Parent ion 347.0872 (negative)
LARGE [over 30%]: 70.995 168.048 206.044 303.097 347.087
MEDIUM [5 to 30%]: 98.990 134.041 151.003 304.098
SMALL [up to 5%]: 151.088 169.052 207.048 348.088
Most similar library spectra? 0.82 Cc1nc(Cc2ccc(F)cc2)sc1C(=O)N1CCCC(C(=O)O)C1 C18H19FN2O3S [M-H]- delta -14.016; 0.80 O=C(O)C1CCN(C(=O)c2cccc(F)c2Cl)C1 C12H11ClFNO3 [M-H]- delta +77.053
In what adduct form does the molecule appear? [M-H]-
Formula: C17H17FN2O3S
How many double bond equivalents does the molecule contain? 10
Canonical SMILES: Cc1nc(Cc2ccc(F)cc2)sc1C(=O)N1CCCC1C(=O)O
Instrument: Bruker timsTOF Pro 2
CE: stepped 20/40/60 eV
Collision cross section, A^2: 189.9
